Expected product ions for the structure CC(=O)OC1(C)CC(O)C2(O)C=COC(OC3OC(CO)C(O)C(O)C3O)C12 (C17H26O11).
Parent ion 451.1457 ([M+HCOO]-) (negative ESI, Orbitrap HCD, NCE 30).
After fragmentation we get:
Intense (> 30 %) | 44.998 [CHO2-] 59.013 [C2H3O2-] 89.024 [C3H5O3-]
Moderate (5–30 %) | 71.013 [C3H3O2-] 101.024 [C4H5O3-] 113.024 [C5H5O3-] 119.035 [C4H7O4-] 139.040 [C7H7O3-] 143.035 [C6H7O4-] 161.045 [C6H9O5-] 165.055 [C9H9O3-] 179.056 [C6H11O6-] 183.066 [C9H11O4-]
Faint (≤ 5 %) | 99.009 [C4H3O3-] 149.045 [C5H9O5-]
